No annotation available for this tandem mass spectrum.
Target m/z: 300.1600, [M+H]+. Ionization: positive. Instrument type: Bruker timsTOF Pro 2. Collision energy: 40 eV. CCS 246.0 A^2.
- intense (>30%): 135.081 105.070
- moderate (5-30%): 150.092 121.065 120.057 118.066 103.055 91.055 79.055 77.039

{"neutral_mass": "299.1521", "precursor_ion": "C18H22NO3+", "fragments": "150.092 C9H12NO+, 135.081 C9H11O+, 121.065 C8H9O+, 118.066 C8H8N+, 105.070 C8H9+, 103.055 C8H7+, 91.055 C7H7+, 79.055 C6H7+", "diagnostic_ions": "91.055 = benzyl/tropylium, 77.039 = phenyl", "formula": "C18H21NO3", "rdbe": "9", "groups": "amide; methoxy; benzene ring", "smiles": "COc1ccccc1CCNC(=O)C(OC)c1ccccc1"}
